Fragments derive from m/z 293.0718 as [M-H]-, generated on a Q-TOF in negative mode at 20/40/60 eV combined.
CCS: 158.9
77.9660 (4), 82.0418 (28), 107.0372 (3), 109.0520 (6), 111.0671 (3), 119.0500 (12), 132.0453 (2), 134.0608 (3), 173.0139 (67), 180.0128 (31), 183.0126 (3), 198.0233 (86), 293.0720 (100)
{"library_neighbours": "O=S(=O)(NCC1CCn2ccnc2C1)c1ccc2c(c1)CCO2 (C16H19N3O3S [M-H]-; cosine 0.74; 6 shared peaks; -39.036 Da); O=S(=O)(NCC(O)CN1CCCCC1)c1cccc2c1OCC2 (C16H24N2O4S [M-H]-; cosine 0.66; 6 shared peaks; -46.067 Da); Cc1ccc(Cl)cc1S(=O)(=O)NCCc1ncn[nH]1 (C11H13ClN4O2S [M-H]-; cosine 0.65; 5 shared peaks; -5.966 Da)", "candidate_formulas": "C12H14N4O3S (+1.4 ppm), C12H12ClFN6 (-1.8 ppm), C12H17ClF2N2S (+7.4 ppm), C11H17Cl2FN4 (-8.0 ppm); 49 CHNOPSFCl formulas within 10 ppm", "formula": "C12H14N4O3S", "smiles": "O=S(=O)(NCCc1ncn[nH]1)c1cccc2c1OCC2"}
